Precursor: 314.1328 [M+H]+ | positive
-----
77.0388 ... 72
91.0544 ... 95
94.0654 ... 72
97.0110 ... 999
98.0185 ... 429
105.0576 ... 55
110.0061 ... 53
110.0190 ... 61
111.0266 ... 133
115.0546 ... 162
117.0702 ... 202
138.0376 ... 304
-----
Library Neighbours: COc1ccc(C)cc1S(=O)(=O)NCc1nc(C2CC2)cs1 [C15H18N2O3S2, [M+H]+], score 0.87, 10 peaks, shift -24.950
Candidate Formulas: C17H19N3OS (+2.0 ppm), C12H14F3N7 (-2.4 ppm), C11H21F2N3O3S (-5.3 ppm), C19H20ClNO (+7.0 ppm); 36 CHNOPSFCl formulas within 10 ppm
Formula: C17H19N3OS
Smiles: c1ccc2c(c1)CC(NC(=O)NCc1nc(C3CC3)cs1)C2
Instrument: Bruker timsTOF Pro 2
Collision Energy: 60 eV
Ccs: 179.5
